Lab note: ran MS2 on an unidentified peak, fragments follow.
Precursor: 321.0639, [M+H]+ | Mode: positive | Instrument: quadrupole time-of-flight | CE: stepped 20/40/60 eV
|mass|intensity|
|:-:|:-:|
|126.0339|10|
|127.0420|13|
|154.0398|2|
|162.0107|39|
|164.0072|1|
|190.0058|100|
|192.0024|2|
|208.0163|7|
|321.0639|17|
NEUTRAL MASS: 320.0564
PRECURSOR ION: C15H14ClN2O4+
FRAGMENTS: 190.0058 C10H5ClNO+; 162.0107 C9H5ClN+; 127.0420 C9H5N+
FORMULA: C15H13ClN2O4
RDBE: 10
GROUPS: carboxylic acid, amide, benzene ring, pyridine, morpholine, aryl chloride
SMILES: C1(C(=O)O)CN(C(=O)c2ccc(Cl)c3cccnc23)CCO1
